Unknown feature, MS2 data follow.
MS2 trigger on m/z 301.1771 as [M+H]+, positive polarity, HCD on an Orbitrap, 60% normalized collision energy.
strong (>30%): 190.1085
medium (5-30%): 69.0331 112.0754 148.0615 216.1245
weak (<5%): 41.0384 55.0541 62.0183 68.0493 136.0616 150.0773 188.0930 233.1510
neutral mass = 300.1699
formula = C15H20N6O
rdbe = 9
smiles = O=C(NCCn1ncc2c(N3CCCC3)ncnc21)C1CC1
